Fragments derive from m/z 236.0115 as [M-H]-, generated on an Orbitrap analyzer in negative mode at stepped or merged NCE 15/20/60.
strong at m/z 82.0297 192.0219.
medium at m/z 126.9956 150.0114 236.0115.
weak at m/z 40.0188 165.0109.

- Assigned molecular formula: C11H8ClNO3
- What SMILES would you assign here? Cc1onc(-c2ccccc2Cl)c1C(=O)O
